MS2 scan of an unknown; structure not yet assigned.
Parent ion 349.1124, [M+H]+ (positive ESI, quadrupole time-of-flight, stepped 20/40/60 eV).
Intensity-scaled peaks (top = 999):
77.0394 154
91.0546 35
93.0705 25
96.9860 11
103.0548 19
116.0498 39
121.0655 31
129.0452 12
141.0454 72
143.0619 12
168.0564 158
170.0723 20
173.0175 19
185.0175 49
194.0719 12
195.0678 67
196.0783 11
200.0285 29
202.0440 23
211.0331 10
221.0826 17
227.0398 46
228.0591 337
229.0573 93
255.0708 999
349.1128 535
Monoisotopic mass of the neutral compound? 348.1045. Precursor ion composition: C19H17N4OS+. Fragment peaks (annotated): 255.0708 C13H11N4S+; 227.0398 C11H7N4S+; 195.0678 C11H7N4+; 121.0655 C8H9O+; 91.0546 C7H7+; 77.0394 C6H5+. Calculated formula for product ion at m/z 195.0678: C11H7N4+. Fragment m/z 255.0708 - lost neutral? C6H6O. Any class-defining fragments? 77.0394 = phenyl. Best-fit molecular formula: C19H16N4OS. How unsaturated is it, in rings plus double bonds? 14. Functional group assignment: thioether; benzene ring; pyrazole; pyrimidine. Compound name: 4-[(2-phenoxyethyl)sulfanyl]-1-phenyl-1H-pyrazolo[3,4-d]pyrimidine. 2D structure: c1ccc(OCCSc2ncnc3c2cnn3-c2ccccc2)cc1.
